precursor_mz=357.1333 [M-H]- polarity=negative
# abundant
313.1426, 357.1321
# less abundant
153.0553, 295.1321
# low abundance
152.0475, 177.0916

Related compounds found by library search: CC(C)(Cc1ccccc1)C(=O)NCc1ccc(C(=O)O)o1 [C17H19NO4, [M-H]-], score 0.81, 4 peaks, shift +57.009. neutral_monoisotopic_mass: 358.1416. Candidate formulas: C17H14N10 (+0.8 ppm), C20H22O6 (-3.0 ppm), C11H24F2N6OS2 (-4.3 ppm); 41 CHNOPSFCl formulas within 5 ppm. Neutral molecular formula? C20H22O6. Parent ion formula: C20H21O6-. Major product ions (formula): 313.1426 C19H21O4-, 295.1321 C19H19O3-, 153.0553 C8H9O3-. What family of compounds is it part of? Benzenoids > Benzene and substituted derivatives > Diphenylethers. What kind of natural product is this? Polyketides; Diphenyl ethers (DPEs); Fungal DPEs. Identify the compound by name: 2-Hydroxy-6-[2-hydroxy-6-(hydroxymethyl)-4-methyl-phenoxy]-3-(3-methylbut-2-enyl)benzoic acid. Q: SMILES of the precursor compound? CC(C)=CCc1ccc(Oc2c(O)cc(C)cc2CO)c(C(=O)O)c1O. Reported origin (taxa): Trichoderma harzianum, Talaromyces pinophilus. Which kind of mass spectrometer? Orbitrap ID-X. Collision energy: NCE 20.
